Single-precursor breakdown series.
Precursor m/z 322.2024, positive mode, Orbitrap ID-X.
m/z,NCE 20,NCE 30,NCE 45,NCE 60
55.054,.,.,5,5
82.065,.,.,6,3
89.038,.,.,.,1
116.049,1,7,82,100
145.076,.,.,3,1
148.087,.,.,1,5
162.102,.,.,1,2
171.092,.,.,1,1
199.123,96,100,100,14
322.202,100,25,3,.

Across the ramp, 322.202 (C19H24N5+) is the base peak at the low end and 116.049 (C8H6N+) at the high end.
ADDUCT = [M+H]+
FORMULA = C19H23N5
SMILES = Cc1cnc(N(C)C2CCCN(Cc3cccc(C#N)c3)C2)nc1
NAME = 3-({3-[methyl(5-methylpyrimidin-2-yl)amino]piperidin-1-yl}methyl)benzonitrile
